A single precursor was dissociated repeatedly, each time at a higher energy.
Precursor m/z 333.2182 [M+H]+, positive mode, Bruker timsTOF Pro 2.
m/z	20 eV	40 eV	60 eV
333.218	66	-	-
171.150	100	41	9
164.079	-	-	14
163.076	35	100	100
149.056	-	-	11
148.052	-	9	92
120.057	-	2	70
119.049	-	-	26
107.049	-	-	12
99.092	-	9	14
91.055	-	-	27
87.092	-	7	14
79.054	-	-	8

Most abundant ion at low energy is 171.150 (C9H19N2O+); at high energy it is 163.076 (C10H11O2+).
Fragmentation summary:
171.150 C9H19N2O+; 163.076 C10H11O2+; 148.052 C9H8O2+; 120.057 C8H8O+; 119.049 C8H7O+; 107.049 C7H7O+; 99.092 C5H11N2+; 91.055 C7H7+
MolecularFormula:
C19H28N2O3
Can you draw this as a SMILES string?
c1(O)cc(C(C)C)ccc1C(=O)N1CCN(C2CCOCC2)CC1
